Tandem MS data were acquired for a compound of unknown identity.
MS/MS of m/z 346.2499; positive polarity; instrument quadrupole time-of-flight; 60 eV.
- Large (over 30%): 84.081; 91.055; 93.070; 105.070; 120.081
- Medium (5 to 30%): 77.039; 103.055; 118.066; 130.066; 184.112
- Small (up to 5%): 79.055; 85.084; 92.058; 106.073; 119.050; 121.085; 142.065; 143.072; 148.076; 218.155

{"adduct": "[M+H]+", "diagnostic_ions": "91.055 = benzyl/tropylium; 84.081 = tetrahydropyridinium (piperidine type); 77.039 = phenyl", "formula": "C20H31N3O2", "rdbe": "7", "smiles": "CC1CN(Cc2ccccc2CNC(=O)C2CCCCN2)CC(C)O1", "name": "(2R)-N-({2-[(2,6-dimethylmorpholin-4-yl)methyl]phenyl}methyl)piperidine-2-carboxamide"}
